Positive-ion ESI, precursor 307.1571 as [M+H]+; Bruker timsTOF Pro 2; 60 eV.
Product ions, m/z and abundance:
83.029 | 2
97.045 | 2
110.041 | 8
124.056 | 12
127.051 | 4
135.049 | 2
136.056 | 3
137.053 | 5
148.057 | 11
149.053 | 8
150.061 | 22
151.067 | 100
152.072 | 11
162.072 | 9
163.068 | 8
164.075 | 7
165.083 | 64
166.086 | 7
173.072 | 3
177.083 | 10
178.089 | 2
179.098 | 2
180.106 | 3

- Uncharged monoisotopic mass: 306.1492
- Precursor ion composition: C15H20FN4O2+
- What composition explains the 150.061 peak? C8H7FN2+
- The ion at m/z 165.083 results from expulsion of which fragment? C6H10N2O2
- What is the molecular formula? C15H19FN4O2
- Determine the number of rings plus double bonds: 8
- Proposed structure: CN1CCCN(CC(=O)N2CCNC2=O)c2cc(F)ccc21
